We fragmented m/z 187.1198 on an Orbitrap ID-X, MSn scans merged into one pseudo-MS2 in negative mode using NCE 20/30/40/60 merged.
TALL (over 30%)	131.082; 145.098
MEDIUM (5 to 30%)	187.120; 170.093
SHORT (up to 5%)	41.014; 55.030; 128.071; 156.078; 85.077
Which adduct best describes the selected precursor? [M-H]-
Which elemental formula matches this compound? C7H16N4O2
MS2 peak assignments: 170.093 C7H12N3O2-, 131.082 C5H11N2O2-, 41.014 CHN2-
